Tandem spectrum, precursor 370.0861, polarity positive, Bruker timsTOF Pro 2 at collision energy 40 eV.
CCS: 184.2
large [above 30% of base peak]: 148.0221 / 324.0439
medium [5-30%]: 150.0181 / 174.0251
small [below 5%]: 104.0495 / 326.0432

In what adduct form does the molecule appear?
[M+H]+
Formula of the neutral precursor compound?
C18H15N3O4S
Major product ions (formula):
324.0439 C16H10N3O3S+; 148.0221 C8H6NS+
What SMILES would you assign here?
CCOC(=O)c1c(C)oc2ncn(Cc3nc4ccccc4s3)c(=O)c12
